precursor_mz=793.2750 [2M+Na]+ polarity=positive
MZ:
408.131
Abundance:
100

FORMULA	C23H19N3O3
FRAGMENTS	408.131 C23H19N3NaO3+
INSTRUMENT	Bruker timsTOF Pro 2
COLLISION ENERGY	20 eV
CCS	263.8
